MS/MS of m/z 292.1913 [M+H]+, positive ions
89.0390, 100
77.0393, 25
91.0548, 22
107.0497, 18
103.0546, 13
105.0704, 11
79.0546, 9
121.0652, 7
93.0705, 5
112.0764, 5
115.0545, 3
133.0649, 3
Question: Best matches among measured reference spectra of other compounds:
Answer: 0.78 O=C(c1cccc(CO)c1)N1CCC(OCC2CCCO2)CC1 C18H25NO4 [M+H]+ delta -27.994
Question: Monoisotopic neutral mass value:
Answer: 291.1834
Question: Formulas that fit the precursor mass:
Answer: C10H25N7OS (-0.4 ppm), C17H25NO3 (+2.0 ppm), C12H26ClN5O (+4.9 ppm), C11H26N5O2P (+5.5 ppm), C14H29NO3S (-9.6 ppm); 9 CHNOPSFCl formulas within 10 ppm
Question: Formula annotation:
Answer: C17H25NO3
Question: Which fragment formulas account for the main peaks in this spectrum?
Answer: 107.0497 C7H7O+; 103.0546 C8H7+; 91.0548 C7H7+; 89.0390 C7H5+; 77.0393 C6H5+
Question: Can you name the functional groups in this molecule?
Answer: amide; alcohol; benzene ring
Question: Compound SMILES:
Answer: CC(Oc1cccc(CO)c1)C(=O)N1CC(C)(C)C1(C)C
Question: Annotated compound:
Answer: 2-[3-(hydroxymethyl)phenoxy]-1-(2,2,3,3-tetramethylazetidin-1-yl)propan-1-one
Question: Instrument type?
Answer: Bruker timsTOF Pro 2
Question: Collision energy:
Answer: 60 eV
Question: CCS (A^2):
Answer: 168.3
